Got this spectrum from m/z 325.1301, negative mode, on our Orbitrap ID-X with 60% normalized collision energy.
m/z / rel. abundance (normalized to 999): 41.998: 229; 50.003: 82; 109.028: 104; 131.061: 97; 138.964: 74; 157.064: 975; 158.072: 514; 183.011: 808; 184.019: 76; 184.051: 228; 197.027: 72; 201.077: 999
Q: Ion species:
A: [M-H]-
Q: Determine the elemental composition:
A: C17H18N4O3
Q: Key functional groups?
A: amide; benzene ring; pyrazole
Q: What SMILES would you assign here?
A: NC(=O)c1ccn(-c2ccc(NC(=O)C3CC4CCC3O4)cc2)n1
